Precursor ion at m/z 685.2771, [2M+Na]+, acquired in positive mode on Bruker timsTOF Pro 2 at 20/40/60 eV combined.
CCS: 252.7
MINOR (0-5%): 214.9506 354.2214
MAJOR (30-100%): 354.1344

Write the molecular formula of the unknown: C16H18FN5O2.
